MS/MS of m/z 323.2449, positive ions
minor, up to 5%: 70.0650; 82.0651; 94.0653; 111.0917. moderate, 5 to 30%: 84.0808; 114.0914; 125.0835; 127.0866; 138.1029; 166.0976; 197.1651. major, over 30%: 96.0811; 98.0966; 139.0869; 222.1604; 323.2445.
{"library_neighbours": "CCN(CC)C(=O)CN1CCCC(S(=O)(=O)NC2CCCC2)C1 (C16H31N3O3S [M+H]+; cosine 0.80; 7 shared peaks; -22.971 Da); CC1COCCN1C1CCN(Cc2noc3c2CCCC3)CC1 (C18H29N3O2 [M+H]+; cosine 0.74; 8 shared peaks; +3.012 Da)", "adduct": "[M+H]+", "neutral_mass": "322.2369", "formula": "C17H30N4O2", "fragments": "222.1604 C12H20N3O+, 139.0869 C7H11N2O+, 114.0914 C6H12NO+, 98.0966 C6H12N+, 96.0811 C6H10N+", "smiles": "CC(C)Cc1noc(CN2CCCC2CN2CCCC2CO)n1", "instrument": "Bruker timsTOF Pro 2", "collision_energy": "20/40/60 eV combined", "ccs": "177.4"}
